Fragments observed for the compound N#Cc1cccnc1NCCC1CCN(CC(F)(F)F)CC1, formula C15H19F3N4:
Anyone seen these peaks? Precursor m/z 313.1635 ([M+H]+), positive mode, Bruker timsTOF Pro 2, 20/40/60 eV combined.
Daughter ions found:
92.0318|6  103.0299|3  105.0456|4  110.0221|8  112.0379|18  120.0562|3  126.0532|8  132.0564|20  138.0535|12  166.0847|6  194.1161|100  214.1345|4  313.1638|80
